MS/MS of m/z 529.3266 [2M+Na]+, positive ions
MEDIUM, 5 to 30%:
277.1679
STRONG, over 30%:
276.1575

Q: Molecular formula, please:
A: C14H23NO3
Q: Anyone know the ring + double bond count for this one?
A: 4
Q: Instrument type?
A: Bruker timsTOF Pro 2
Q: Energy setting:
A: 20 eV
Q: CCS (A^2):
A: 233.0
